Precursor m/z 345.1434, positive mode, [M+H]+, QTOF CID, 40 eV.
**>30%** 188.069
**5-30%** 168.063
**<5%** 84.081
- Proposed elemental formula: C16H19F3N2O3
- Deduce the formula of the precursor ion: C16H20F3N2O3+
- Fragment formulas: 188.069 C9H9F3N+
- Please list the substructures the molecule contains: carboxylic acid; amide; pyridine; piperidine; trifluoromethyl
- Structure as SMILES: CC(C)(C(=O)N1CCCC(C(=O)O)C1)c1cccc(C(F)(F)F)n1
